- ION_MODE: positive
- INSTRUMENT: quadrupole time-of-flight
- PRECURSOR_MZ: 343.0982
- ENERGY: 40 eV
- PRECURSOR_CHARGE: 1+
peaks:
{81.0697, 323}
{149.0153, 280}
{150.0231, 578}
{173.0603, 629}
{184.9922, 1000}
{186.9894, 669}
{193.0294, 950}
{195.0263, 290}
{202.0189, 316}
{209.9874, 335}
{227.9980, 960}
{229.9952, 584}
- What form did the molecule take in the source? [M+H]+
- Monoisotopic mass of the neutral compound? 342.0902
- Molecular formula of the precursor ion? C16H21Cl2N2O2+
- Major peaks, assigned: 227.9980 C10H8Cl2NO+, 209.9874 C10H6Cl2N+, 202.0189 C9H10Cl2N+, 184.9922 C9H7Cl2+, 150.0231 C9H7Cl+, 149.0153 C9H6Cl+, 81.0697 C6H9+
- Peak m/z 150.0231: C9H7Cl+
- MolecularFormula: C16H20Cl2N2O2
- How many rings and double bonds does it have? 7
- Translate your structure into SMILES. O=C(NC1CCCOCC1)N1CCc2c(Cl)cc(Cl)cc2C1
- Name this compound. 5,7-dichloro-N-(oxepan-4-yl)-1,2,3,4-tetrahydroisoquinoline-2-carboxamide
